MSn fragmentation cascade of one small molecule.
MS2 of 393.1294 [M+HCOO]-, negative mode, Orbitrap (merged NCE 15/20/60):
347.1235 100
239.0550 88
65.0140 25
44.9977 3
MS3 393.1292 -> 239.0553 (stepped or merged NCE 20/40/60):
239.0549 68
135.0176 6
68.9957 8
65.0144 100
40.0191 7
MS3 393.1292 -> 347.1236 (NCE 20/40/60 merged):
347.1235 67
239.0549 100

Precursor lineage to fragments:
C17H16F3N6O2- -(C7H10N2O2)-> C10H6F3N4-
C17H16F3N6O2- -(CH2O2)-> C16H14F3N6-
1. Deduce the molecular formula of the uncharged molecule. C16H15F3N6
2. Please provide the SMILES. Cc1c(CNc2cc(C(F)(F)F)nc(-c3cccnc3)n2)cnn1C
